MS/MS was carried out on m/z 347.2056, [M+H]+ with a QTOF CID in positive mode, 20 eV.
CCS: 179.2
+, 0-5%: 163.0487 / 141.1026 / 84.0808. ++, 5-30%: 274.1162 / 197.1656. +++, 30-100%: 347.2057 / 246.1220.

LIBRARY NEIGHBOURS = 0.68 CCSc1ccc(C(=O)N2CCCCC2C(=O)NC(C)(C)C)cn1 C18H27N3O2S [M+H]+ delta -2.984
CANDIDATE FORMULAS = C16H25F3N4O (+0.8 ppm), C19H24F2N4 (+4.1 ppm), C16H28F2N4S (-5.6 ppm), C11H26N10OS (-8.2 ppm), C14H27FN6OS (+9.3 ppm); 31 CHNOPSFCl formulas within 10 ppm
FORMULA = C16H25F3N4O
FRAGMENTS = 274.1162 C12H15F3N3O+, 246.1220 C11H15F3N3+, 197.1656 C11H21N2O+
GROUPS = amide, tertiary amine, piperidine, imidazole, trifluoromethyl
SMILES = CC(C)(C)NC(=O)C1CCCCN1Cc1nccn1CC(F)(F)F
